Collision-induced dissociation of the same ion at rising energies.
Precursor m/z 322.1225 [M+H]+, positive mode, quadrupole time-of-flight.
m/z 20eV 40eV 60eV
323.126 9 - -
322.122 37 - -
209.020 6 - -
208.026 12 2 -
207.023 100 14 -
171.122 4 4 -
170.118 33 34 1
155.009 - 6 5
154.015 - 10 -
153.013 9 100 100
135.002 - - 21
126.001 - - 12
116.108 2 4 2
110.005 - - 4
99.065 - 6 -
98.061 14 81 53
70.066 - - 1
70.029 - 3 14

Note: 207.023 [C9H7N2O2S+] is the top peak at low CE, replaced by 153.013 [C6H5N2OS+] once the energy is high.
- Which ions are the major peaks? 207.023 C9H7N2O2S+, 170.118 C9H16NO2+, 153.013 C6H5N2OS+, 135.002 C6H3N2S+, 98.061 C5H8NO+, 70.029 C3H4NO+
- Molecular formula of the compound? C15H19N3O3S
- Which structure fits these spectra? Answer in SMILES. CC1(C)COCCN1C(=O)CCn1cnc2sccc2c1=O
